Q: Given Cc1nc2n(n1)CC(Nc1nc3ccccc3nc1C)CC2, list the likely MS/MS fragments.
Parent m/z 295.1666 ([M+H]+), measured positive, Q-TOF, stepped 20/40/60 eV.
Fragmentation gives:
  78.034=4
  95.061=3 (C5H7N2+)
  102.034=7
  110.072=4 (C5H8N3+)
  136.087=35 (C7H10N3+)
  143.061=17 (C9H7N2+)
  157.076=6 (C10H9N2+)
  160.087=6 (C9H10N3+)
  171.090=4
  184.087=16 (C11H10N3+)
  198.103=9 (C12H12N3+)
  295.167=100 (C16H19N6+)
Collision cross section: 172.9
